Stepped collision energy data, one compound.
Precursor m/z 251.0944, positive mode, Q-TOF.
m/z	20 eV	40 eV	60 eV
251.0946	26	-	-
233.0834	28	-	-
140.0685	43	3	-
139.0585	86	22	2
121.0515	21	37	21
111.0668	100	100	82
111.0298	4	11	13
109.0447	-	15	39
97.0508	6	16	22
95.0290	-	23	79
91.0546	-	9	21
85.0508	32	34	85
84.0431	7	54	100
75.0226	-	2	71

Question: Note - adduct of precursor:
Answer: [M+H]+
Question: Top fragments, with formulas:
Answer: 233.0834 C11H10FN4O+; 111.0668 C4H7N4+; 111.0298 C3H3N4O+; 109.0447 C7H6F+; 97.0508 C3H5N4+; 95.0290 C6H4F+; 91.0546 C7H7+; 85.0508 C2H5N4+
Question: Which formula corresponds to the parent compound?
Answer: C11H11FN4O2
Question: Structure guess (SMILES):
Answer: CC(Oc1cccc(F)c1)C(=O)Nc1nnc[nH]1
Question: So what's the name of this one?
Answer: 2-(3-fluorophenoxy)-N-(4H-1,2,4-triazol-3-yl)propanamide
